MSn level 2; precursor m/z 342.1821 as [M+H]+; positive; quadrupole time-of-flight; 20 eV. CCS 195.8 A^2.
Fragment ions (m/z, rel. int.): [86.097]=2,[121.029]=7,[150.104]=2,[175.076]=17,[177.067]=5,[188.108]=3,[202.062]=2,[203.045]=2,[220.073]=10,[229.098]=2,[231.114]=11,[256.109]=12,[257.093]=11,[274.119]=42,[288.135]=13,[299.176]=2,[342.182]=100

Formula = C19H23N3O3
Groups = amide; benzene ring
Smiles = O=C(Cc1noc(-c2ccc(OCC3CC3)cc2)n1)NC1CCCC1
Name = N-cyclopentyl-2-{5-[4-(cyclopropylmethoxy)phenyl]-1,2,4-oxadiazol-3-yl}acetamide
